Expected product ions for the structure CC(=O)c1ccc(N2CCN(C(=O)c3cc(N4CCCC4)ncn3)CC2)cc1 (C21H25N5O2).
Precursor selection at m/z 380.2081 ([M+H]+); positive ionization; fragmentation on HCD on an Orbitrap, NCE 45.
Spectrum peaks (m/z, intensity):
219.1240	100
121.0758	27
362.1974	11
108.0441	6
337.1660	5
245.1397	3
175.0978	2
215.1291	2
320.1870	2
